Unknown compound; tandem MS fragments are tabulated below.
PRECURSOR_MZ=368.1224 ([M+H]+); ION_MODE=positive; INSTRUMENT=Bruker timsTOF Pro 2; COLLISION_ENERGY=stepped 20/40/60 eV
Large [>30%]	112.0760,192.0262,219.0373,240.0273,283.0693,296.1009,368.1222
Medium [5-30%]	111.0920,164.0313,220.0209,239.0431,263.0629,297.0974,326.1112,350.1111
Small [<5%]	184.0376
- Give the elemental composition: C17H16F3N3O3
- Putative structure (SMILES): CN1CCN(C(=O)c2cc3cccc(C(F)(F)F)c3[nH]c2=O)CCC1=O
